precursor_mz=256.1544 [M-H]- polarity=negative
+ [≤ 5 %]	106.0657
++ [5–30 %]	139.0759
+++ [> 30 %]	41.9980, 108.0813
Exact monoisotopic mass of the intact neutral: 257.1627. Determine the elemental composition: C13H23NO4. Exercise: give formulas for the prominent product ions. 139.0759 C8H11O2-, 108.0813 C7H10N-, 41.9980 CNO-. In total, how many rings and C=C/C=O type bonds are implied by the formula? 3. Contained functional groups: carboxylic acid; carbamate. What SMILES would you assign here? CC(C)(C)OC(=O)NC(CC1CCCC1)C(=O)O. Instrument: Orbitrap ID-X. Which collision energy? NCE 60%.
